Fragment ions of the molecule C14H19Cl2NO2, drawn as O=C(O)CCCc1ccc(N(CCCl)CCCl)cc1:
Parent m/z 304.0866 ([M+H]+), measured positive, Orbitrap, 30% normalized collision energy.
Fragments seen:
{241.086, 100} {192.102, 53} {304.086, 42} {168.057, 34} {46.065, 25} {224.083, 7} {286.076, 3} {250.099, 2}
